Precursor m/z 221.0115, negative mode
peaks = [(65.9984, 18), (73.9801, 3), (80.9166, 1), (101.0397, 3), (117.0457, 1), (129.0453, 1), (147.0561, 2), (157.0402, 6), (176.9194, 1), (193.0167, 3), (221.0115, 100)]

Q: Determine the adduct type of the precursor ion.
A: [M-H]-
Q: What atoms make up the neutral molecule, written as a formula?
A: C10H7ClN2O2
Q: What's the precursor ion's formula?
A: C10H6ClN2O2-
Q: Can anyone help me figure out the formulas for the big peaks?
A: 193.0167 C9H6ClN2O-, 157.0402 C9H5N2O-
Q: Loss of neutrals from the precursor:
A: CO (carbon monoxide) to 193.0167
Q: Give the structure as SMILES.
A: O=c1cc(Cl)[nH]n(-c2ccccc2)c1=O
Q: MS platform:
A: Orbitrap ID-X
Q: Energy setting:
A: NCE 20/45/60 merged
